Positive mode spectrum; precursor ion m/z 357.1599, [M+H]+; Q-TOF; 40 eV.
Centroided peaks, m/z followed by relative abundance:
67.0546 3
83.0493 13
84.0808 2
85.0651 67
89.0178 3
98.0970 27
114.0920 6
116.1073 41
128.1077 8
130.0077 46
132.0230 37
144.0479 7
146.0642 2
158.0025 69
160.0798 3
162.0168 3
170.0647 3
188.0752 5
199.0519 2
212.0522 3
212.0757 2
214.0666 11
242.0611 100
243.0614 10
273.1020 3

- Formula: C15H24N4O4S
- SMILES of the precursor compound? CC1CN(C(=O)CSc2n[nH]c(=O)n2CC2CCCO2)CC(C)O1
